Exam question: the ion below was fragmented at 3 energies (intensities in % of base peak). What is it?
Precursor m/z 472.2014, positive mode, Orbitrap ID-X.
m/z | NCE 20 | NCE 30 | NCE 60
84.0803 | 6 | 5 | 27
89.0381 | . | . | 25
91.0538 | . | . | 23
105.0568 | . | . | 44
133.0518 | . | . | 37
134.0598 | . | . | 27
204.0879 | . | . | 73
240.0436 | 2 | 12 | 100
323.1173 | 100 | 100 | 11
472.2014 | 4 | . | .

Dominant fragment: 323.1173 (C14H19N4O3S+) at low energy, 240.0436 (C9H10N3O3S+) at high energy.
adduct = [M+H]+
fragments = 323.1173 C14H19N4O3S+, 240.0436 C9H10N3O3S+, 134.0598 C8H8NO+, 105.0568 C7H7N+, 91.0538 C7H7+, 89.0381 C7H5+, 84.0803 C5H10N+
formula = C23H29N5O4S
smiles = CCc1ccccc1NC(=O)C1CCCCN1S(=O)(=O)c1ccc2c(c1)nnn2CCOC
